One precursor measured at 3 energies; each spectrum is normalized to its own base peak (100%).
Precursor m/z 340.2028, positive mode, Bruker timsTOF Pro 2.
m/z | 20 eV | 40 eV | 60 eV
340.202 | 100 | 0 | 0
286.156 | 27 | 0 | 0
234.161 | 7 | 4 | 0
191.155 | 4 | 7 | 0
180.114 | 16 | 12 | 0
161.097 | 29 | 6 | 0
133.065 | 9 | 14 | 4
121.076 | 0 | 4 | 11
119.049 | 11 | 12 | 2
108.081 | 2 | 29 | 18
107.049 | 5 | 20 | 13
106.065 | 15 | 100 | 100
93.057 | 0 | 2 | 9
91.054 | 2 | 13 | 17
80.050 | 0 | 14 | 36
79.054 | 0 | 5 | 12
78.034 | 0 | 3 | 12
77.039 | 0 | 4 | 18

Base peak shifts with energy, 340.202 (C20H26N3O2+) first, then 106.065 (C7H8N+) at the top of the ramp.
1. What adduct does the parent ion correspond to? [M+H]+
2. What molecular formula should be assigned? C20H25N3O2
3. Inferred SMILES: CC(c1cccnc1)N(C)C(=O)NCc1ccccc1OCC1CC1
4. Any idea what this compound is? 3-{[2-(cyclopropylmethoxy)phenyl]methyl}-1-methyl-1-[1-(pyridin-3-yl)ethyl]urea
